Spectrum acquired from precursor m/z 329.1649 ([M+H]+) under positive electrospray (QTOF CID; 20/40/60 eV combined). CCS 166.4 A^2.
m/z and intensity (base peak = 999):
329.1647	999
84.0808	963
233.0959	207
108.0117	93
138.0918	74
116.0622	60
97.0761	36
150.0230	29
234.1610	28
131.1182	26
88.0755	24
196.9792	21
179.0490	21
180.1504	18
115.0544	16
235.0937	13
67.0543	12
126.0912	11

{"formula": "C14H24N4O3S", "name": "N-{3-[3-(3,5-dimethyl-1H-pyrazol-1-yl)piperidin-1-yl]-3-oxopropyl}methanesulfonamide", "smiles": "n1c(C)cc(C)n1C1CCCN(C(=O)CCNS(C)(=O)=O)C1"}
